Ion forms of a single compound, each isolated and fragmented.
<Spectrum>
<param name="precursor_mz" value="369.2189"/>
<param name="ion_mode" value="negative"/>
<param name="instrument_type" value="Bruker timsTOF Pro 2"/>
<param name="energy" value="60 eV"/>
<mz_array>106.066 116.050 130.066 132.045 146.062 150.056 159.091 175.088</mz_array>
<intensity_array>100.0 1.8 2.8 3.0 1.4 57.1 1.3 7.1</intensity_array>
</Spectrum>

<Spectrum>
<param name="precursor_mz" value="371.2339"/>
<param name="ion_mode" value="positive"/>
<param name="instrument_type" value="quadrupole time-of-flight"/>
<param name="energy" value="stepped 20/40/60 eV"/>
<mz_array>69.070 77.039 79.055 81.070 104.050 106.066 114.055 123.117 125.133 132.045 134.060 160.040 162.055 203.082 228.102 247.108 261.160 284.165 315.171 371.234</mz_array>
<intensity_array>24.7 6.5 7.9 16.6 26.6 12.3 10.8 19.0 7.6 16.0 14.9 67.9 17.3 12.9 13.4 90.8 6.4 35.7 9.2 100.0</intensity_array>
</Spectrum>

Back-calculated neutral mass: 370.2262 from 369.2189 as [M-H]-; 370.2266 from 371.2339 as [M+H]+.
{"formula": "C22H30N2O3", "fragments": "from the [M-H]- precursor, 175.088 C10H11N2O-, 106.066 C7H8N-", "smiles": "CC(C)=CC1C(C(=O)Nc2cccc(C(=O)N3CCOCC3)c2C)C1(C)C", "name": "2,2-dimethyl-N-[2-methyl-3-(morpholine-4-carbonyl)phenyl]-3-(2-methylprop-1-en-1-yl)cyclopropane-1-carboxamide"}
